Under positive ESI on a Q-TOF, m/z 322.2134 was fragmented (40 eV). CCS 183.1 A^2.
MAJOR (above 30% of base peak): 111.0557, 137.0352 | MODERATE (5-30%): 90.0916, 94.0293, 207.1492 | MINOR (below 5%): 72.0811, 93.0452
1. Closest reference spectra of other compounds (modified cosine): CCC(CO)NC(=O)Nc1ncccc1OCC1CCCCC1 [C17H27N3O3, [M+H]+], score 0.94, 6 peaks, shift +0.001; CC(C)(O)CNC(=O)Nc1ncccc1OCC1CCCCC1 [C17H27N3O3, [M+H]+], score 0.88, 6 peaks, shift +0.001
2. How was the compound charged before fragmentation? [M+H]+
3. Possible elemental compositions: C15H32NO4P (-2.4 ppm), C17H27N3O3 (+2.7 ppm), C15H24FN7 (-5.0 ppm), C10H24FN9O2 (+7.5 ppm); 15 CHNOPSFCl formulas within 10 ppm
4. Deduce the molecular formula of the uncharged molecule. C17H27N3O3
5. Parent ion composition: C17H28N3O3+
6. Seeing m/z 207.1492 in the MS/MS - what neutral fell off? C5H9NO2
7. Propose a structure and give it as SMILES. CC(CO)CNC(=O)Nc1ncccc1OCC1CCCCC1
